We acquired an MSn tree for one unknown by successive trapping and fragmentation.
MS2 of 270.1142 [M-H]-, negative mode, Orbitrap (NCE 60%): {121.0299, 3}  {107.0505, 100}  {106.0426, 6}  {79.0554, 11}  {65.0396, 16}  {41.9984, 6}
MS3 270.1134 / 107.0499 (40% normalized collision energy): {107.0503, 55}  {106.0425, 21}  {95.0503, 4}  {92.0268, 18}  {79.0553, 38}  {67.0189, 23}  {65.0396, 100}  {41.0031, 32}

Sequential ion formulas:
C16H16NO3-, minus C9H9NO2 gives C7H7O-
formula: C16H17NO3
smiles: COc1cccc(CNC(=O)Cc2cccc(O)c2)c1
